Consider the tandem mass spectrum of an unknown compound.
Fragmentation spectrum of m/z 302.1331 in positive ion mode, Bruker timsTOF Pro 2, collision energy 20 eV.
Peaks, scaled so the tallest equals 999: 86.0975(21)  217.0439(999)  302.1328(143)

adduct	[M+H]+
formula	C16H19N3OS
smiles	CCN(C(=O)Nc1cccnc1-c1ccc(C)s1)C1CC1
name	3-cyclopropyl-3-ethyl-1-[2-(5-methylthiophen-2-yl)pyridin-3-yl]urea
